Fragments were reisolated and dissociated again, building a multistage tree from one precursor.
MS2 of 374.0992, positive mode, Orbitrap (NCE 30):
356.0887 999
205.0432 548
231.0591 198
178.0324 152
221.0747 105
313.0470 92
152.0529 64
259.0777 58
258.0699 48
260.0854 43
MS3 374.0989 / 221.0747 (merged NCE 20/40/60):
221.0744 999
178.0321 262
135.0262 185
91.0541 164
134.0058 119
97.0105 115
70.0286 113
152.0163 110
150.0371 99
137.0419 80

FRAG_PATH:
C18H20N3O2S2+, minus C7H7NOS gives C11H13N2OS+
Anyone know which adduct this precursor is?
[M+H]+
Determine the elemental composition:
C18H19N3O2S2
Identify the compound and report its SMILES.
O=C(c1nc2ccccc2s1)N1CCN(CC(O)c2cccs2)CC1
